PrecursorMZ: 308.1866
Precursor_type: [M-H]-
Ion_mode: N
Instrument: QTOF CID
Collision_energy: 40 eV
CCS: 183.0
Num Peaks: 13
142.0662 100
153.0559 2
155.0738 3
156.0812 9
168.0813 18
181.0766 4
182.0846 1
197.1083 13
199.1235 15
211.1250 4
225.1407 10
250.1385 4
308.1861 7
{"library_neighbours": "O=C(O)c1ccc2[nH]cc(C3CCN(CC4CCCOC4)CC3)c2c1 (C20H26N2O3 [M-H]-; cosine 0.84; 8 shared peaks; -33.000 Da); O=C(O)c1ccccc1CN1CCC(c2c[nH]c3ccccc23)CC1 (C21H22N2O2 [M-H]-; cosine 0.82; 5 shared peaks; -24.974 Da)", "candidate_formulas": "C18H23N5 (-4.8 ppm), C13H23N7O2 (+8.3 ppm), C15H24FN5O (-8.4 ppm), C13H31N3OS2 (+9.8 ppm); 14 CHNOPSFCl formulas within 10 ppm", "formula": "C18H23N5", "precursor_ion": "C18H22N5-", "smiles": "CCn1nncc1CN1CCC(c2c[nH]c3ccccc23)CC1"}
